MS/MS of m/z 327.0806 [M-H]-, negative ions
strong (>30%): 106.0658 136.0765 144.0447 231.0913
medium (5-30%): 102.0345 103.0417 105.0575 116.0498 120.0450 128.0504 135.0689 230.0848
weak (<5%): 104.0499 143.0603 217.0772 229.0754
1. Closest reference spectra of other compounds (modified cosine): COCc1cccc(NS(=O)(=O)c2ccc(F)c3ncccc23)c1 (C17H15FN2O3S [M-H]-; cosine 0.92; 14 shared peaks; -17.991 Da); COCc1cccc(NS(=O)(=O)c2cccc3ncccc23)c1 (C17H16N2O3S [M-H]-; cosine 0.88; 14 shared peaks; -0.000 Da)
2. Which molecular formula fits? C17H16N2O3S
3. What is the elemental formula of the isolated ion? C17H15N2O3S-
4. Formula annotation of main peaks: 136.0765 C8H10NO-, 135.0689 C8H9NO-, 128.0504 C9H6N-, 116.0498 C8H6N-, 106.0658 C7H8N-
5. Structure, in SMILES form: c1(S(=O)(=O)Nc2cccc(COC)c2)ccc2ncccc2c1
6. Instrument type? Bruker timsTOF Pro 2
7. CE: 60 eV
8. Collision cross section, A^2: 186.2
